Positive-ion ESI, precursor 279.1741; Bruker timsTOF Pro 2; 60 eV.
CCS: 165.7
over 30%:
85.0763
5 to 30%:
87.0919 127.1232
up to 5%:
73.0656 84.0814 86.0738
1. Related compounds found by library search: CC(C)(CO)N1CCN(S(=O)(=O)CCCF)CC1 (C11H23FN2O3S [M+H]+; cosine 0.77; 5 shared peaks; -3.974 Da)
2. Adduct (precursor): [M+H]+
3. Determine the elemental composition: C12H26N2O3S
4. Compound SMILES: CCCCS(=O)(=O)N1CCN(C(C)(C)CO)CC1
